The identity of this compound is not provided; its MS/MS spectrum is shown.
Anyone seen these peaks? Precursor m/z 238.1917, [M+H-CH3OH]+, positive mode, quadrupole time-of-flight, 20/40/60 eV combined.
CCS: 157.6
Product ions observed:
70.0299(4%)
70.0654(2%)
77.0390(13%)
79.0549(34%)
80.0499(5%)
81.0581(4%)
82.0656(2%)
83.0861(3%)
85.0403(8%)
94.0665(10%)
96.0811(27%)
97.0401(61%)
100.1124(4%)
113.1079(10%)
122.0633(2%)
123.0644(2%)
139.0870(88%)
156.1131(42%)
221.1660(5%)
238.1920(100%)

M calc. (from [M+H-CH3OH]+): 238.1917 + 31.0189 = 269.2106 Da
Searched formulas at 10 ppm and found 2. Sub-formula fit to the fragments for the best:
C14H27N3O2 +1.2 ppm, 94%
C7H24FN9O +6.9 ppm, 20%
m/z 85.0403 cannot arise from C7H24FN9O, but from C14H27N3O2 it is readily C3H5N2O+.
The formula C14H27N3O2 best accounts for the observed fragments, at +1.2 ppm and RDBE 3.
Interpretation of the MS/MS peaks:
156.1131 C7H14N3O+, loss of C6H10
139.0870 C7H11N2O+, loss of C6H13N
97.0401 C4H5N2O+, loss of C9H19N
96.0811 C6H10N+, loss of C7H14N2O
79.0549 C6H7+, loss of C7H17N3O
Product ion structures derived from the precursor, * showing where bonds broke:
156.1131 *NC(=O)N1CC2CCC2(N)C1
139.0870 *C(=O)N1CC2CCC2(N)C1
In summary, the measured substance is C1C2CCC2(N)CN1C(=O)NCC(CC)(CC)OC, of composition C14H27N3O2.
